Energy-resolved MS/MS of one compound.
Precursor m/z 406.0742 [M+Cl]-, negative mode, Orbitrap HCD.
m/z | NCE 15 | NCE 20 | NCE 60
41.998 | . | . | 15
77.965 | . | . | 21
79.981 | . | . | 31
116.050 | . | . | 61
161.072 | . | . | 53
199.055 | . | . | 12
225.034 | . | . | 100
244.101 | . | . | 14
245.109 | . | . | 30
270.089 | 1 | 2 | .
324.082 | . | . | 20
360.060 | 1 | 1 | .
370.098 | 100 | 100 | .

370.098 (C17H16N5O3S-) is most intense at low collision energy but is overtaken by 225.034 (C9H9N2O3S-) at high collision energy.
Q: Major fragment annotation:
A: 370.098 C17H16N5O3S-, 225.034 C9H9N2O3S-, 199.055 C8H11N2O2S-, 116.050 C8H6N-, 79.981 H2NO2S-, 77.965 NO2S-, 41.998 CNO-
Q: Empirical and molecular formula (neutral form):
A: C17H17N5O3S
Q: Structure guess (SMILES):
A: c1(S(N)(=O)=O)cc(C)c(C)c(NC(=O)c2cccc(-n3ccnn3)c2)c1
